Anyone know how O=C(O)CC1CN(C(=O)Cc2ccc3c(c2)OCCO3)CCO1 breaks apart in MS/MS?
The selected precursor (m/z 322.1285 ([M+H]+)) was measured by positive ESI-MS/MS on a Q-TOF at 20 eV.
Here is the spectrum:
| Product m/z | I | Annotation |
| ---: | ---: | ---: |
| 128.0718 | 43.7 | C6H10NO2+ |
| 146.0821 | 72.8 | C6H12NO3+ |
| 149.0606 | 76.7 | C9H9O2+ |
| 262.1073 | 3.0 | C14H16NO4+ |
| 322.1293 | 100.0 | C16H20NO6+ |
CCS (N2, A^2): 177.0
